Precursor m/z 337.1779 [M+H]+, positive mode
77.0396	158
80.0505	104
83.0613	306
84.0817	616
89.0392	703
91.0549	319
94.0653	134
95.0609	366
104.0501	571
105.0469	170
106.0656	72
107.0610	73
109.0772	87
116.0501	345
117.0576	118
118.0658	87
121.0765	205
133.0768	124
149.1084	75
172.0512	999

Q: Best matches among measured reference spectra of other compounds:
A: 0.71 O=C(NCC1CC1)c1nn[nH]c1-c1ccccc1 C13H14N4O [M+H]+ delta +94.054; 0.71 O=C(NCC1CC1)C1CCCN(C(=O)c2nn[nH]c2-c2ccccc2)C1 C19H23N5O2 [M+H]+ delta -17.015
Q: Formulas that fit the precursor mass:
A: C18H20N6O (+2.3 ppm), C10H24N8O3S (+4.2 ppm), C15H30ClN2O2P (-8.1 ppm); 39 CHNOPSFCl formulas within 10 ppm
Q: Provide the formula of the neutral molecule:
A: C18H20N6O
Q: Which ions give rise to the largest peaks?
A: 172.0512 C9H6N3O+, 121.0765 C7H9N2+, 116.0501 C8H6N+, 105.0469 C6H5N2+, 104.0501 C7H6N+, 95.0609 C5H7N2+, 84.0817 C5H10N+, 83.0613 C4H7N2+
Q: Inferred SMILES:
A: Cn1nccc1C1CCCCN1C(=O)c1nn[nH]c1-c1ccccc1
Q: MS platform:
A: Bruker timsTOF Pro 2
Q: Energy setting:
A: 60 eV
Q: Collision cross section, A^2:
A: 181.9
